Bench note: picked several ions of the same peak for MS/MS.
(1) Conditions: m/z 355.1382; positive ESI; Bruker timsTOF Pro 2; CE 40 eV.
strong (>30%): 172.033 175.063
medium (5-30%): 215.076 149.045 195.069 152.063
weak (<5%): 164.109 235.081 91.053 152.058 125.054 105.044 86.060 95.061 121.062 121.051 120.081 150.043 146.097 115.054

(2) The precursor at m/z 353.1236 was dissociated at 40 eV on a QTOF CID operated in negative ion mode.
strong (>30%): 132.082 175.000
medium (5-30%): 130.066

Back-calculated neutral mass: 354.1309 from 355.1382 as [M+H]+; 354.1309 from 353.1236 as [M-H]-.
What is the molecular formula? C16H17F3N4O2. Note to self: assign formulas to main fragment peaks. from the [M-H]- precursor, 132.082 C9H10N-, 130.066 C9H8N-. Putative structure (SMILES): Cn1cc(NC(=O)N2CCOCC2c2ccccc2)c(C(F)(F)F)n1.
